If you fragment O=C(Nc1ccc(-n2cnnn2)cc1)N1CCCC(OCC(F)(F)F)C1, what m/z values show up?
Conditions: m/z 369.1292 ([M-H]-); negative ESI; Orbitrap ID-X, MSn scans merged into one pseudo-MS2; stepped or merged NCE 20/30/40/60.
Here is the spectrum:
41.9984 = 28 CNO- | 64.0192 = 2 C4H2N- | 68.9956 = 30 CF3- | 103.0302 = 8 C6H3N2- | 115.0302 = 18 C7H3N2- | 130.0411 = 12 C7H4N3- | 131.0251 = 24 C7H3N2O- | 131.0489 = 9 | 158.0359 = 100 | 241.1091 = 3 | 341.1225 = 2
